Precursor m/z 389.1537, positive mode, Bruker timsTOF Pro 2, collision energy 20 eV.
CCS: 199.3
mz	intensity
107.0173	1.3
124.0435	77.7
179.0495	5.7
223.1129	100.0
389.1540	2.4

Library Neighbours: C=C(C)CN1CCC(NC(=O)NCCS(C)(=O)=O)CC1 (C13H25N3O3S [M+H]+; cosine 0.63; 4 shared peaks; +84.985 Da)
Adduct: [M+H]+
Candidate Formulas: C20H24N2O4S (+1.9 ppm), C18H26F2N2OS2 (+2.5 ppm), C18H26FO6P (+3.4 ppm), C14H26F2N2O6S (-4.0 ppm), C13H27ClFN4O4P (+5.6 ppm); 125 CHNOPSFCl formulas within 10 ppm
Formula: C20H24N2O4S
Fragments: 223.1129 C16H15O+; 179.0495 C13H7O+; 124.0435 C3H10NO2S+
Smiles: O=C(NCCS(C)(=O)=O)NCc1ccc(-c2ccc3c(c2)CC(C)O3)cc1
